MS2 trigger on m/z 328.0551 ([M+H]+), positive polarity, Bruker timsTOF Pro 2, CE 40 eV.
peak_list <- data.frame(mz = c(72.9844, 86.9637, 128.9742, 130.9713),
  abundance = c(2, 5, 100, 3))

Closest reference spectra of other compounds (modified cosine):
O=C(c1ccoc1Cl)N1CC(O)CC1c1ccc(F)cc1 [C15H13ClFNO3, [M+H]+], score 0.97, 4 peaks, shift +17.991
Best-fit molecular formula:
C15H12ClF2NO3
What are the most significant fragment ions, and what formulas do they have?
128.9742 C5H2ClO2+
Tentative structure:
C1C(O)CC(c2cc(F)ccc2F)N1C(=O)c1ccoc1Cl
